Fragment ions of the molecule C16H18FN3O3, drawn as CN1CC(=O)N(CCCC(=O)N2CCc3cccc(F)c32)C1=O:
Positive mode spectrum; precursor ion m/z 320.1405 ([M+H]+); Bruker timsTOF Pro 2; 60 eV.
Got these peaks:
strong (>30%): 99.055 146.041
medium (5-30%): 138.072 127.050 70.065 84.044 136.056 164.051
Ion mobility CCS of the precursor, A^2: 170.0
